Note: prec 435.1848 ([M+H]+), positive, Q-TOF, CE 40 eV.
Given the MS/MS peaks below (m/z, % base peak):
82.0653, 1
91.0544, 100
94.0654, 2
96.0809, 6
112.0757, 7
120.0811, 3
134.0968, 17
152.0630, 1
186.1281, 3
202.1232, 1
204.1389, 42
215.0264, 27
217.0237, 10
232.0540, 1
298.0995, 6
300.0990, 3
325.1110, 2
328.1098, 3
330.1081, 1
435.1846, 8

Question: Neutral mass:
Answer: 434.1761
Question: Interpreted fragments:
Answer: 215.0264 C13H8ClO+; 204.1389 C13H18NO+; 91.0544 C7H7+
Question: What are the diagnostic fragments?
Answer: 91.0544 = benzyl/tropylium
Question: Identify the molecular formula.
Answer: C26H27ClN2O2
Question: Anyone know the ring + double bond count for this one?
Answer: 14
Question: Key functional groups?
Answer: amide, alcohol, tertiary amine, benzene ring, piperidine, aryl chloride
Question: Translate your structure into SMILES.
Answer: O=C(NC1CCN(Cc2ccccc2)CC1CO)c1cc(-c2ccccc2)ccc1Cl
